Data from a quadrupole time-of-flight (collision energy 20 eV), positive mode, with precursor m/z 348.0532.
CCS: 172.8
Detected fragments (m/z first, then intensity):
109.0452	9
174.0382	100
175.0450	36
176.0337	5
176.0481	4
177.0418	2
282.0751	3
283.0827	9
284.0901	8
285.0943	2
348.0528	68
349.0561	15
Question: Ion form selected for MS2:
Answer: [M+H]+
Question: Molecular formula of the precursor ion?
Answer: C17H15FNO2S2+
Question: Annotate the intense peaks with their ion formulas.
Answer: 109.0452 C7H6F+
Question: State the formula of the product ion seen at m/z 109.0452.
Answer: C7H6F+
Question: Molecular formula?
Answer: C17H14FNO2S2
Question: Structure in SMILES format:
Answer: O=S(=O)(Cc1csc(-c2ccccc2)n1)Cc1ccccc1F
